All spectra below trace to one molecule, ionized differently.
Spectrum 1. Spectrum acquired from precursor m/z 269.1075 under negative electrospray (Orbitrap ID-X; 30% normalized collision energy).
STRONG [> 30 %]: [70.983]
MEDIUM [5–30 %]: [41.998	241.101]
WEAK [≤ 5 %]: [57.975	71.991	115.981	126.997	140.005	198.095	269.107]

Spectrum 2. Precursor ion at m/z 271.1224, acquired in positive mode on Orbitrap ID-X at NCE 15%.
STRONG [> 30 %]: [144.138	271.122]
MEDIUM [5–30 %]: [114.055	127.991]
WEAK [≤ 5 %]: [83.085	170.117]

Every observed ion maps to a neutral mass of 270.1148 from 269.1075 as [M-H]-; 270.1151 from 271.1224 as [M+H]+.
What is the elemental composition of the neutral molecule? C11H18N4O2S
What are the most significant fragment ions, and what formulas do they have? from the [M-H]- precursor, 41.998 CNO-
Resolved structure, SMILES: CC(C)CC1COCCN1C(=O)Nc1cnns1
